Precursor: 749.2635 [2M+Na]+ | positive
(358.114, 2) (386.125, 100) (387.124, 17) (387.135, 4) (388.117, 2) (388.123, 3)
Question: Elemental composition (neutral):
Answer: C16H21N5O3S
Question: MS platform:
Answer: Bruker timsTOF Pro 2
Question: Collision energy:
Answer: 20 eV
Question: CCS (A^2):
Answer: 253.5
